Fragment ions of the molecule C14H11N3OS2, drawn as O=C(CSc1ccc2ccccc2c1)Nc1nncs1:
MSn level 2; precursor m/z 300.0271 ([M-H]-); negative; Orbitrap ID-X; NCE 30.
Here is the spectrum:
ABUNDANT (>30%): 241.0443. LESS ABUNDANT (5-30%): 57.9756; 99.9977; 167.0617; 199.0225; 300.0272. LOW ABUNDANCE (<5%): 159.0278; 226.0446.
